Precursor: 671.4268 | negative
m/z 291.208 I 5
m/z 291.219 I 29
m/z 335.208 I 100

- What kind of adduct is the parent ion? [2M-H]-
- Which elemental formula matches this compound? C17H28N4O3
- Give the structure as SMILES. CC(C)c1nc(CC2CCN(C(=O)C(C(=O)O)C(C)C)CC2)n[nH]1
- MS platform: Bruker timsTOF Pro 2
- Energy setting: 20 eV
- Collision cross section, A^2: 278.2
